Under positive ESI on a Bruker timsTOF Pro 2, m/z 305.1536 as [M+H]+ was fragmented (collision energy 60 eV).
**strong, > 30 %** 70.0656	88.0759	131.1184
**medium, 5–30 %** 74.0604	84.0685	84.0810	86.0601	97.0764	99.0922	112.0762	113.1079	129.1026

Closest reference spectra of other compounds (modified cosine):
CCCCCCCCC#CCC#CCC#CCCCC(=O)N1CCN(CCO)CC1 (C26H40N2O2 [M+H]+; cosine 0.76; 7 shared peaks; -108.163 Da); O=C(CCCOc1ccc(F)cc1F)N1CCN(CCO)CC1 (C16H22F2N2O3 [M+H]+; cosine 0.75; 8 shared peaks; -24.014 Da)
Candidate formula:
C13H24N2O4S
Interpreted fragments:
131.1184 C6H15N2O+, 129.1026 C6H13N2O+, 88.0759 C4H10NO+, 86.0601 C4H8NO+, 84.0810 C5H10N+, 84.0685 C4H8N2+, 74.0604 C3H8NO+, 70.0656 C4H8N+
double_bond_equivalents:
3
What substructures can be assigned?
amide; sulfone; alcohol; tertiary amine; piperazine
Structure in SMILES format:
N1(CCO)CCN(C(=O)CS(=O)(=O)C2CCCC2)CC1
